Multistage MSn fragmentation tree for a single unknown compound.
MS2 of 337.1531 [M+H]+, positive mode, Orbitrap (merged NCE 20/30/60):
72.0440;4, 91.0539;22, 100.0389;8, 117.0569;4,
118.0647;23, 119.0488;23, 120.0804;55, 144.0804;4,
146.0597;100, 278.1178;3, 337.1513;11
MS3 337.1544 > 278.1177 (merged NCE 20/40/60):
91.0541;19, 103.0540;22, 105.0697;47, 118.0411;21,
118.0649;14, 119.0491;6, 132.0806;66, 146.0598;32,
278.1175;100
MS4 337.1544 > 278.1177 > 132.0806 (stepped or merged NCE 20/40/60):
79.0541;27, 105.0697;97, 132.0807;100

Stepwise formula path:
C20H21N2O3+ -(C2H5NO)-> C18H16NO2+ -(C9H6O2)-> C9H10N+
1. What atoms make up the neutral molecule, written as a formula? C20H20N2O3
2. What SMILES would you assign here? c1ccc(C2C(C(=O)N3Cc4ccccc4C3)OCC(=O)N2C)cc1
